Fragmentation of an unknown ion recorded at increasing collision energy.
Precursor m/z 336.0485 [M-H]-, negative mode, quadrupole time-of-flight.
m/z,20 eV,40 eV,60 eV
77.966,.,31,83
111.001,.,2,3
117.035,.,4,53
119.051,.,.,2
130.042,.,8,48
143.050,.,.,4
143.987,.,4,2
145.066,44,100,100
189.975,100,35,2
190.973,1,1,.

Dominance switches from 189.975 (C4H4N3O2S2-) to 145.066 (C10H9O-) across the collision energy range.
1. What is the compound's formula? C14H15N3O3S2
2. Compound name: 2-[4-(4-hydroxyphenyl)-1,2,3,6-tetrahydropyridin-1-yl]-1,3-thiazole-5-sulfonamide
3. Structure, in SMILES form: NS(=O)(=O)c1cnc(N2CC=C(c3ccc(O)cc3)CC2)s1
